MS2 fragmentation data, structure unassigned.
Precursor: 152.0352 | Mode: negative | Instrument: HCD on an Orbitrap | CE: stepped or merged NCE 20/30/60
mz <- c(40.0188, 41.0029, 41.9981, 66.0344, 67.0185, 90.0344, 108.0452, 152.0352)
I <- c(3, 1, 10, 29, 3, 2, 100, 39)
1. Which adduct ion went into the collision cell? [M-H]-
2. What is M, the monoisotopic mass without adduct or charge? 153.0426
3. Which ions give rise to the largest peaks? 108.0452 C6H6NO-, 66.0344 C4H4N-, 41.9981 CNO-
4. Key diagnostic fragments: 41.9981 = cyanate
5. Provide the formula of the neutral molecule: C7H7NO3
6. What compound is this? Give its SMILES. Cc1ccc(C(=O)O)c(=O)[nH]1
7. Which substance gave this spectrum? 2-Hydroxy-6-methylnicotinic acid
